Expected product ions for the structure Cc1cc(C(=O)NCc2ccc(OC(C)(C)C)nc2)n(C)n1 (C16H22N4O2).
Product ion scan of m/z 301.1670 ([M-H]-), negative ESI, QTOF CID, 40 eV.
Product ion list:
large [>30%]:
119.0248 [C6H3N2O-]
medium [5-30%]:
94.0304 [C5H4NO-] 243.0894 [C12H11N4O2-] 95.0610 [C5H7N2-] 121.0408 [C6H5N2O-] 76.0193 [C5H2N-]
small [<5%]:
188.0435
